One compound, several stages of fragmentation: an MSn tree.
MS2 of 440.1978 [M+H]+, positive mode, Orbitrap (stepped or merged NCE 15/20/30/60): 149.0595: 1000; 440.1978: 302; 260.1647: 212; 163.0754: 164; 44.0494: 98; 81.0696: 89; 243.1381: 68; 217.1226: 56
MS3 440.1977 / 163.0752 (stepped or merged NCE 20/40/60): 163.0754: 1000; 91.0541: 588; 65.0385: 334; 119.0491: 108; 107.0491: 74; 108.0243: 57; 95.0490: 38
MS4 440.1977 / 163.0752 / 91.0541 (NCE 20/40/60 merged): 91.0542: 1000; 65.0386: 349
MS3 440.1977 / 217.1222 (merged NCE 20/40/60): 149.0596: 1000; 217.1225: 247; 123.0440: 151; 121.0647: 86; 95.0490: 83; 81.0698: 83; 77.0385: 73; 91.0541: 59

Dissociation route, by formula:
C24H27FN3O4+, minus C14H16FN3O2 gives C10H11O2+, minus C3H4O2 gives C7H7+
C24H27FN3O4+, minus C10H10FN3O2 gives C14H17O2+
Suggest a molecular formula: C24H26FN3O4. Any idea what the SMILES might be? CC1c2cc3c(cc2C2(CCCC2)CN1C(=O)Nc1ccc(F)c(C(N)=O)c1)OCCO3.
